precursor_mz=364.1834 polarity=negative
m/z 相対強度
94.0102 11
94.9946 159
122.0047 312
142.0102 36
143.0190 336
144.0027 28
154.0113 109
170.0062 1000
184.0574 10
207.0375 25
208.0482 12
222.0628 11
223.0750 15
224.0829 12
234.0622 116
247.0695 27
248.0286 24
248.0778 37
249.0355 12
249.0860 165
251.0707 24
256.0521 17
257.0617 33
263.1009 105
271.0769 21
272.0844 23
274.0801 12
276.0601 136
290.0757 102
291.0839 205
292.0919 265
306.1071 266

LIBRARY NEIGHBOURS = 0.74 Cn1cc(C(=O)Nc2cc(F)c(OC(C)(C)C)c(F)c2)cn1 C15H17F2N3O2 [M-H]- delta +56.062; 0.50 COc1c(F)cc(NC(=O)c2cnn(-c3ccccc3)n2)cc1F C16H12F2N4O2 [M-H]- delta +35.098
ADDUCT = [M-H]-
FORMULA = C19H25F2N3O2
SMILES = Cn1cc(C(=O)Nc2cc(F)c(OC(C)(C)C)c(F)c2)c(C(C)(C)C)n1
INSTRUMENT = Bruker timsTOF Pro 2
COLLISION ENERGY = 60 eV
CCS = 197.9
